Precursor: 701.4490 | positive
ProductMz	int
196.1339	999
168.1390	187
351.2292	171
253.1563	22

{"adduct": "[2M+H]+", "neutral_mass": "350.2206", "formula": "C19H30N2O4", "groups": "carboxylic acid, amide, piperidine, pyrrolidine", "smiles": "C1C(C(=O)O)C12CCN(C(=O)C1CCCN1C(=O)CC(C)(C)C)CC2", "name": "6-[1-(3,3-dimethylbutanoyl)pyrrolidine-2-carbonyl]-6-azaspiro[2.5]octane-1-carboxylic acid", "instrument": "Bruker timsTOF Pro 2", "collision_energy": "40 eV", "ccs": "258.8"}
